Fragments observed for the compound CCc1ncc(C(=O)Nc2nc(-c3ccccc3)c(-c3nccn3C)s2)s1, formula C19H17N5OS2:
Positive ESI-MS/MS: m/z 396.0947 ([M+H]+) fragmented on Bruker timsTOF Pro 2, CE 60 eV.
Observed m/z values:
99.0138 = 10 C4H5NS+; 112.0219 = 100 C5H6NS+; 114.0175 = 5; 114.0374 = 15 C5H8NS+; 140.0171 = 15 C6H6NOS+; 182.0828 = 3; 183.0906 = 3; 187.0333 = 3 C10H7N2S+; 198.1028 = 3; 215.0603 = 9; 223.0992 = 3; 240.0476 = 12; 255.0706 = 25 C13H11N4S+; 257.0799 = 6; 267.0343 = 3 C13H7N4OS+; 283.0643 = 17 C14H11N4OS+
Ion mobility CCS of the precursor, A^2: 199.1
